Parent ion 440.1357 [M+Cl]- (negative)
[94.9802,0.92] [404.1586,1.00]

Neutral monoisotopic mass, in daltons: 405.1664. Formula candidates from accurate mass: C21H22F3N3O2 (-0.3 ppm), C19H27N5OS2 (+1.5 ppm), C18H29ClFN3O2S (+2.5 ppm), C17H24N7O3P (-3.8 ppm), C18H31NO5S2 (+4.8 ppm); 60 CHNOPSFCl formulas within 5 ppm. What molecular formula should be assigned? C21H22F3N3O2. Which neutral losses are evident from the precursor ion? ClH (hydrogen chloride) to 404.1586. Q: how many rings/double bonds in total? 11. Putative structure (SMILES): O=C(CNC(=O)c1cccc(C(F)(F)F)c1)NC1CCN(Cc2ccccc2)C1. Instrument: Orbitrap ID-X. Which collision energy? NCE 30.
